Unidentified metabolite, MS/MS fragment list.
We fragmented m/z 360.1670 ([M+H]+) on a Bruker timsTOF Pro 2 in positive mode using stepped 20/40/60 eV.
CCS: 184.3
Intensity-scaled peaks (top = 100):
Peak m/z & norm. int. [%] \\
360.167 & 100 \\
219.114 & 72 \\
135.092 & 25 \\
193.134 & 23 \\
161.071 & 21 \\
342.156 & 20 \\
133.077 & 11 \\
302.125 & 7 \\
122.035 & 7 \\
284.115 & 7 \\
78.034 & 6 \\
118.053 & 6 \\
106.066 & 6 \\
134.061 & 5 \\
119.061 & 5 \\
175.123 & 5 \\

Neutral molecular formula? C17H21N5O4. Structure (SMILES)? CC1CN(c2ccc(C(=O)Nc3ccn(CC(=O)O)n3)cn2)CC(C)O1.
